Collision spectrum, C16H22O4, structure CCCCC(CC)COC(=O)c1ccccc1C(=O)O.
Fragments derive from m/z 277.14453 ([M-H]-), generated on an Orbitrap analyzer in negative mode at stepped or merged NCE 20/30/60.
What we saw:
75.02351[8]
107.04979[6]
121.02907[27]
127.11235[40]
129.12797[4]
134.03686[100]
135.04476[4]
147.00831[9]
165.01881[3]
205.15899[6]
233.15370[9]
277.14341[41]
